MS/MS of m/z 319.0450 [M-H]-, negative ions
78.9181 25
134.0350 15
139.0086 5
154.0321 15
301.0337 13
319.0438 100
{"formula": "C15H17BrN2O", "fragments": "301.0337 C15H14BrN2-", "smiles": "CC(=NNC(=O)C1CC12CCC2)c1ccc(Br)cc1", "instrument": "Orbitrap ID-X", "collision_energy": "NCE 20%"}
